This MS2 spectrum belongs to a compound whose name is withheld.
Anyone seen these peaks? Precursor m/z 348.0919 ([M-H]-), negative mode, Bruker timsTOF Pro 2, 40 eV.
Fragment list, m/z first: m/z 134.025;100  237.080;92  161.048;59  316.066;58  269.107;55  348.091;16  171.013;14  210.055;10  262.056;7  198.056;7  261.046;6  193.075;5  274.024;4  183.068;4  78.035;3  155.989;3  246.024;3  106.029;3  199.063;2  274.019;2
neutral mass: 349.0984
precursor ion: C17H18NO5S-
fragments: 316.066 C16H14NO4S-; 161.048 C9H7NO2-; 134.025 C7H4NO2-
formula: C17H19NO5S
groups: amide, sulfone, methoxy, benzene ring
smiles: COC(C)C(=O)Nc1ccc(Oc2ccc(S(C)(=O)=O)cc2)cc1
